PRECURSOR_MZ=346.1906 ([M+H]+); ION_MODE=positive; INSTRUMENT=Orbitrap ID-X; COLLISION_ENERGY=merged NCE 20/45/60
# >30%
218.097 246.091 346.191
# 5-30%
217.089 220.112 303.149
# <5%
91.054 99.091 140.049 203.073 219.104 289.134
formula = C22H23N3O
precursor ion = C22H24N3O+
fragments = 246.091 C17H12NO+, 218.097 C16H12N+, 217.089 C16H11N+
smiles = Cc1cccc(-c2cc(C(=O)N3CCN(C)CC3)c3ccccc3n2)c1
name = 2-(3-methylphenyl)-4-[(4-methyl-1-piperazinyl)carbonyl]quinoline
